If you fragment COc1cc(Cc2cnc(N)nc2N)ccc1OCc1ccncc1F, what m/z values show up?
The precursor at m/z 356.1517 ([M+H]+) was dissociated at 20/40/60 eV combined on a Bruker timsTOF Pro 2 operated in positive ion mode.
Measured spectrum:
81.0449 4
111.0489 15 C6H6FN+
123.0670 37 C5H7N4+
143.0619 3
188.1052 3 C12H14NO+
217.1066 7 C11H13N4O+
217.1125 6
245.1031 100 C12H13N4O2+
246.1105 54 C12H14N4O2+
356.1518 71 C18H19FN5O2+
CCS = 175.0
